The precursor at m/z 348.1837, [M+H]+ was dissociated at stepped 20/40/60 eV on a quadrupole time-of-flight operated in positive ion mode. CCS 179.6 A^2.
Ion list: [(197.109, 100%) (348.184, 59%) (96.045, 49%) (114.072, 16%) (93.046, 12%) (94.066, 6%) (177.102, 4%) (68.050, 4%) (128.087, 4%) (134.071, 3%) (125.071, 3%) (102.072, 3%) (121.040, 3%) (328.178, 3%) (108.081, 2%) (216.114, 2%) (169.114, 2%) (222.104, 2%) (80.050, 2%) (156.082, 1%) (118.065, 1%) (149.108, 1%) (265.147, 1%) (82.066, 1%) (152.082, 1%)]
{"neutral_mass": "347.1758", "precursor_ion": "C17H23FN5O2+", "fragments": "197.109 C10H14FN2O+; 177.102 C10H13N2O+; 114.072 C6H9FN+; 96.045 C5H6NO+; 94.066 C6H8N+", "formula": "C17H22FN5O2", "rdbe": "9", "groups": "amide, tertiary amine, pyrrolidine", "smiles": "Cc1cnc(C(=O)N(C)CC2CC(F)CN2Cc2cc(C)no2)cn1"}
